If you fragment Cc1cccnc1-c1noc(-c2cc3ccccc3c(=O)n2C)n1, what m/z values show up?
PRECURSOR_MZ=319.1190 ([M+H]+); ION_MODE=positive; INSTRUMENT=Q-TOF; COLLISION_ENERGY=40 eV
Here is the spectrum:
strong (>30%): 131.050 158.061 [C10H8NO+]
medium (5-30%): 89.039 103.055 276.114
weak (<5%): 92.050 [C6H6N+] 117.034 119.061 130.066 [C9H8N+] 143.037 186.056 233.094 260.083 275.094 [C16H11N4O+] 303.088 [C17H11N4O2+]
